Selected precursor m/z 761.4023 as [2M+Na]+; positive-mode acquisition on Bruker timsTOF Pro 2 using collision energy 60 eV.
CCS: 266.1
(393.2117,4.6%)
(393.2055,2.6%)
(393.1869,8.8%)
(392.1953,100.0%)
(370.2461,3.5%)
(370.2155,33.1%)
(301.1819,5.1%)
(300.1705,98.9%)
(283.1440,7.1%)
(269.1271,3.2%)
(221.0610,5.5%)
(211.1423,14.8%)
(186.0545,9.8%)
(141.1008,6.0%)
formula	C21H27N3O3
precursor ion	C42H54N6NaO6+
rdbe	10
smiles	Cc1nc(C(=O)N2CCCC(CNC(=O)C(C)C)C2)c(-c2ccccc2)o1
